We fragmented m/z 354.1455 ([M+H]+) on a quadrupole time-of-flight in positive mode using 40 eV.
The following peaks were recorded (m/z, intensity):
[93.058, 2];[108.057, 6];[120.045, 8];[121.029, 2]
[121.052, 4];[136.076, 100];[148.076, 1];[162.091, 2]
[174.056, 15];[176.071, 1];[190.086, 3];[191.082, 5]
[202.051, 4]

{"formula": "C19H19N3O4", "smiles": "C1(=O)CC(C(=O)Nc2ccc(C(N)=O)cc2)CN1c1cccc(OC)c1"}
